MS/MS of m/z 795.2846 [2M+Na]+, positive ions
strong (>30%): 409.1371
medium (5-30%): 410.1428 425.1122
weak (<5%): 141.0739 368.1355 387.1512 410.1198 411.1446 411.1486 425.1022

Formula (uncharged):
C20H22N2O6
Assigned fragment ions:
409.1371 C20H22N2NaO6+
MS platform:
Bruker timsTOF Pro 2
CE:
20 eV
CCS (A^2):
271.7
